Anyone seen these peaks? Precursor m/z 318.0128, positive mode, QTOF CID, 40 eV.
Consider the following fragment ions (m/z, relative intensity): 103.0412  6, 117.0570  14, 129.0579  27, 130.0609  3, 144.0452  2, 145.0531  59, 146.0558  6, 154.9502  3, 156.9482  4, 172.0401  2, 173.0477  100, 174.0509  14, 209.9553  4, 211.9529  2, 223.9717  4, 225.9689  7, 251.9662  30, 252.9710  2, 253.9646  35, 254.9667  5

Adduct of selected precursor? [M+H]+
Enter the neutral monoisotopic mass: 317.0051
From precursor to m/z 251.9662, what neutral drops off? C5H6
Write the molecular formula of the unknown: C15H12BrNO2
Contained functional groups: imide; benzene ring; aryl bromide
Deduced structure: C12C=CC(C1)C1C(=O)N(c3ccc(Br)cc3)C(=O)C21
